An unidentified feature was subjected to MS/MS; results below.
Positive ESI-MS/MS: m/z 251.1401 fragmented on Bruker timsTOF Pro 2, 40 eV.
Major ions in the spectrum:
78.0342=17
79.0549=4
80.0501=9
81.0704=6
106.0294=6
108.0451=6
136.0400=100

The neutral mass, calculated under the [M+H]+ assumption, is 251.1401 - 1.0073 = 250.1328 Da.
Of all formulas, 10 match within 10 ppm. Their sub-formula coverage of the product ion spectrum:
C13H18N2O3 +4.3 ppm, 100%
C11H20F2N2S +5.2 ppm, 13%
C11H15FN6 -5.6 ppm, 32%
C8H19ClN6O +7.7 ppm, 72%
The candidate C13H18N2O3 wins on explained fragment intensity; error +4.3 ppm, RDBE 6.
The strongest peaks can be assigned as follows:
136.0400 C7H6NO2+, loss of C6H13NO
106.0294 C6H4NO+, loss of C7H15NO2
81.0704 C6H9+, loss of C7H10N2O3
80.0501 C5H6N+, loss of C8H13NO3
78.0342 C5H4N+, loss of C8H15NO3
Fragmentation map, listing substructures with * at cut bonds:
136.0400 *C(=O)c1cccnc1OC
106.0294 *c1cccnc1OC
81.0704 *CC1CCC(*)C1
78.0342 *c1cccnc1*
Taken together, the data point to COc1ncccc1C(=O)NC1CCC(CO)C1 (C13H18N2O3).
